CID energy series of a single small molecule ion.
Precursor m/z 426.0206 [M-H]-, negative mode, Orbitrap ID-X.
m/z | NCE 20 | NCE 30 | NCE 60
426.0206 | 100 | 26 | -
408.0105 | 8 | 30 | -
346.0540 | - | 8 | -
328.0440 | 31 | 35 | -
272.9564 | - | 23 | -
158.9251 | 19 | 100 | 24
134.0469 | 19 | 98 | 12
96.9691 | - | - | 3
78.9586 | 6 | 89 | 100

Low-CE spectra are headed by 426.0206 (C10H14N5O10P2-); high-CE spectra are headed by 78.9586 (O3P-).
Annotated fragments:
408.0105 C10H12N5O9P2-, 328.0440 C10H11N5O6P-, 272.9564 C5H7O9P2-, 158.9251 HO6P2-, 134.0469 C5H4N5-, 78.9586 O3P-
What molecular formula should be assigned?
C10H15N5O10P2
Assigned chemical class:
Purine nucleotides / Purine ribonucleotides
Where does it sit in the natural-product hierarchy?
Carbohydrates > Nucleosides
Connectivity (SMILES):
Nc1ncnc2c1ncn2C1OC(COP(=O)(O)OP(=O)(O)O)C(O)C1O
Assigned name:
Adenosine 5'-diphosphate
